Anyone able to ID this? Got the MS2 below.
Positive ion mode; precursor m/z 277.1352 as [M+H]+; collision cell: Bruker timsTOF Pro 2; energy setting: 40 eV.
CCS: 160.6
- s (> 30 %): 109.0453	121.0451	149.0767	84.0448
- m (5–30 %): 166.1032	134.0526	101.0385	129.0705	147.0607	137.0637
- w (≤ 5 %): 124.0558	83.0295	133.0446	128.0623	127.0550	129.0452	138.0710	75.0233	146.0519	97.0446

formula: C15H17FN2O2
smiles: c1cc(C2(CNC(=O)C3CCC(=O)N3)CC2)ccc1F
